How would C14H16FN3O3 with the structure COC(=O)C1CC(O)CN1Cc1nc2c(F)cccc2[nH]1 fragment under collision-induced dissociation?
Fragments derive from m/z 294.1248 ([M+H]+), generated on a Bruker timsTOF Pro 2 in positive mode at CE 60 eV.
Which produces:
above 30% of base peak: 82.0654 / 100.0759 / 102.0341 / 130.0864 / 149.0512. 5-30%: 68.0499 / 80.0500 / 86.0603 / 95.0291 / 122.0402 / 129.0445 / 158.0807.
Collision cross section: 164.7
